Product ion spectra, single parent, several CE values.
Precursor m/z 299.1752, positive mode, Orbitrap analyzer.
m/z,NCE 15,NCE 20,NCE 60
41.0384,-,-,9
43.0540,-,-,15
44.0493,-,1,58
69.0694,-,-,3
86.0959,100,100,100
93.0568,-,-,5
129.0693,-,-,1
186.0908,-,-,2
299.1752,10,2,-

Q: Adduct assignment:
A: [M+H]+
Q: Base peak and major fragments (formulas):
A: 86.0959 C5H12N+, 44.0493 C2H6N+, 43.0540 C3H7+
Q: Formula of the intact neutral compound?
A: C18H22N2O2
Q: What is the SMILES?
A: NC(CC(C)C)C(=O)Nc1ccc(Oc2ccccc2)cc1
